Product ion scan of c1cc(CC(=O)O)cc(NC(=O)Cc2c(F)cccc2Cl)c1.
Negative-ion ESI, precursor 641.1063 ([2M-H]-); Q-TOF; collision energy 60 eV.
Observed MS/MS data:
# mass|RA|label
256.0532|999|C15H11ClNO-
213.0477|101|
168.9842|73|
CCS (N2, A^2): 231.5
